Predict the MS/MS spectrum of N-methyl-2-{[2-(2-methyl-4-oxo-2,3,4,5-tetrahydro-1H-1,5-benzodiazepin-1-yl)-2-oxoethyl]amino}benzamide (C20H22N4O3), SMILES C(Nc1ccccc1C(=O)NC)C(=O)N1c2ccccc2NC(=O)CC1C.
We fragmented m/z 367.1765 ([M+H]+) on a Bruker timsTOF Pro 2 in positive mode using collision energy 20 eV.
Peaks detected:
132.045 3 C8H6NO+
163.087 32 C9H11N2O+
177.103 3 C10H13N2O+
215.082 100 C12H11N2O2+
308.139 7 C18H18N3O2+
310.155 8 C18H20N3O2+
336.134 69 C19H18N3O3+
367.177 33 C20H23N4O3+
Ion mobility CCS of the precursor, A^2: 186.1
